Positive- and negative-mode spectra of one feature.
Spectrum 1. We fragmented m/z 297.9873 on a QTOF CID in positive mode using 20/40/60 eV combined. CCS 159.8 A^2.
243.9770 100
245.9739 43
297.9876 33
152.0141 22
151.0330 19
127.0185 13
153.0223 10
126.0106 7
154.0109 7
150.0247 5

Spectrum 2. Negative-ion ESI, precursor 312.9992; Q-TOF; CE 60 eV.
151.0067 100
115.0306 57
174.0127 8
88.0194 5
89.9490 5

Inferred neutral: 314.0066 from 297.9873 as [M+H-NH3]+, 314.0065 from 312.9992 as [M-H]-
{"formula": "C11H11ClN4OS2", "fragments": "from the [M-H]- precursor, 174.0127 C8H4N3S-; 88.0194 C6H2N-", "smiles": "NC(=O)CCSc1nnc(Nc2ccccc2Cl)s1"}
